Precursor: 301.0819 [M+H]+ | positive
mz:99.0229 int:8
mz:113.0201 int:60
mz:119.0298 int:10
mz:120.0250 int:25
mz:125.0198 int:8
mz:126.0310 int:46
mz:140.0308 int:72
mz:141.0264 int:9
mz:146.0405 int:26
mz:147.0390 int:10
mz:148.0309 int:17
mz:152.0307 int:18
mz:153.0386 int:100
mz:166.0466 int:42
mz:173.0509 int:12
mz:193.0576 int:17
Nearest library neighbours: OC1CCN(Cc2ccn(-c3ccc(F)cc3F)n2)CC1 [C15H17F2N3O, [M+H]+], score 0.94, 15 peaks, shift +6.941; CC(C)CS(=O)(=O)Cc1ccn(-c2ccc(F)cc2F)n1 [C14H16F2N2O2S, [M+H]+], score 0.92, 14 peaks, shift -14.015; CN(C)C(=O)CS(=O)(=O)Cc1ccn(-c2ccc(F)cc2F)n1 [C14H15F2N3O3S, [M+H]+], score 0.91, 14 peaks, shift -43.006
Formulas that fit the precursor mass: C13H14F2N2O2S (+0.7 ppm), C7H14ClFN6O4 (-1.0 ppm), C10H12F4N2O4 (+4.3 ppm), C9H14F2N2O7 (-7.6 ppm); 54 CHNOPSFCl formulas within 10 ppm
Formula: C13H14F2N2O2S
What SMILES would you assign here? COCCS(=O)Cc1ccn(-c2ccc(F)cc2F)n1
What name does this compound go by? 1-(2,4-difluorophenyl)-3-[(2-methoxyethanesulfinyl)methyl]-1H-pyrazole
Which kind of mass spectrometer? Bruker timsTOF Pro 2
Energy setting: 60 eV
CCS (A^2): 162.4
